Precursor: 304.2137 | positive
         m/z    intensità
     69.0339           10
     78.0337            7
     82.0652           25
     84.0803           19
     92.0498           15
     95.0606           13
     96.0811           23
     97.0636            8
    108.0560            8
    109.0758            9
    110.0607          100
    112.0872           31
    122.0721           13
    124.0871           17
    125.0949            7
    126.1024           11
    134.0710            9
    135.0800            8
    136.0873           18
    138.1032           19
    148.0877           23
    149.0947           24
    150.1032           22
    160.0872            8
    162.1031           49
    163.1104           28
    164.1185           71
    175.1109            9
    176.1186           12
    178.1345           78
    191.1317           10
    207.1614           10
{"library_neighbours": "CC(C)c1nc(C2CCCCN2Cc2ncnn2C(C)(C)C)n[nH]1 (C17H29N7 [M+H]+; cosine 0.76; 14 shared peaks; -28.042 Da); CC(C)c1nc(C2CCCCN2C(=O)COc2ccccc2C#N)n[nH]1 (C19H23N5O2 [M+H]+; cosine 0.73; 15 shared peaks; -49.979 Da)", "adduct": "[M+H]+", "neutral_mass": "303.2059", "formula": "C16H25N5O", "fragments": "178.1345 C10H16N3+, 164.1185 C9H14N3+, 162.1031 C9H12N3+, 112.0872 C5H10N3+, 110.0607 C6H8NO+", "name": "1-[(4,5-dimethyl-1,3-oxazol-2-yl)methyl]-2-[5-(propan-2-yl)-1H-1,2,4-triazol-3-yl]piperidine", "smiles": "c1(C)oc(CN2CCCCC2c2n[nH]c(C(C)C)n2)nc1C", "instrument": "Bruker timsTOF Pro 2", "collision_energy": "60 eV", "ccs": "175.3"}
